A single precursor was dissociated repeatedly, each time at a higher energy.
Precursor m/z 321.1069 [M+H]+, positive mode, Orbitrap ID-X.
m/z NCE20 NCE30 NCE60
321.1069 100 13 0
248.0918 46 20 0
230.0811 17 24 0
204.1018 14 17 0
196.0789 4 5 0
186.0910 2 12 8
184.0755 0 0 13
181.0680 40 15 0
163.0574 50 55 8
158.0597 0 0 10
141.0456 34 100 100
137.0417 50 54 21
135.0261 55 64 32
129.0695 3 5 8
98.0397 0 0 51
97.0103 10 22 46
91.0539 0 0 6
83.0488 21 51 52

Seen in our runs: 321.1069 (C16H18FN2O2S+) tops the low-energy scan, 141.0456 (C6H6FN2O+) tops the high-energy scan.
1. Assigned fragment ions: 204.1018 C12H14NO2+, 181.0680 C10H13OS+, 163.0574 C10H11S+, 141.0456 C6H6FN2O+, 137.0417 C8H9S+, 135.0261 C8H7S+, 98.0397 C5H5FN+, 97.0103 C5H5S+
2. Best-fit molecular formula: C16H17FN2O2S
3. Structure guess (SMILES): O=C(NC(c1cccs1)C1CCOCC1)c1cncc(F)c1
